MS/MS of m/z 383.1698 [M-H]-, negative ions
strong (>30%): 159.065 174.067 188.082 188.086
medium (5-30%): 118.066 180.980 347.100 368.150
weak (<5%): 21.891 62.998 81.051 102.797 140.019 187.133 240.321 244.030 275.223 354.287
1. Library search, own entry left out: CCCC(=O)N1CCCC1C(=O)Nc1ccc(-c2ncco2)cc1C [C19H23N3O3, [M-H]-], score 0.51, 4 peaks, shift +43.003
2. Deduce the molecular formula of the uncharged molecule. C18H23F3N4O2
3. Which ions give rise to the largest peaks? 368.150 C17H19F3N4O2-, 188.082 C10H10N3O-, 174.067 C9H8N3O-, 118.066 C8H8N-
4. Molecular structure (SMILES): Cc1nc2c(c(C)c1CCC(=O)N1CCCC(C(F)(F)F)C1)c(=O)[nH]n2C
5. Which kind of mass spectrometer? Bruker timsTOF Pro 2
6. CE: 40 eV
7. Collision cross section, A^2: 190.7
